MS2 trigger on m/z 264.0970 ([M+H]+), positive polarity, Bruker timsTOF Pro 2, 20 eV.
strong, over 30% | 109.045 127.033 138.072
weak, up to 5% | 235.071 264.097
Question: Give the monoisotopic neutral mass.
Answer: 263.0892
Question: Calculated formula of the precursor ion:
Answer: C13H15FN3S+
Question: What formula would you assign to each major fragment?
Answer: 138.072 C8H9FN+, 127.033 C5H7N2S+, 109.045 C7H6F+
Question: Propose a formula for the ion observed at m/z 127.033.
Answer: C5H7N2S+
Question: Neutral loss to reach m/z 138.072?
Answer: C5H6N2S
Question: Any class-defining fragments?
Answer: 109.045 = fluorobenzyl
Question: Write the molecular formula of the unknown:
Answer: C13H14FN3S
Question: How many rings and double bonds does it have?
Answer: 8
Question: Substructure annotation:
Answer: secondary amine; benzene ring; aryl fluoride
Question: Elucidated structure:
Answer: Fc1ccccc1CNCc1nnc(C2CC2)s1
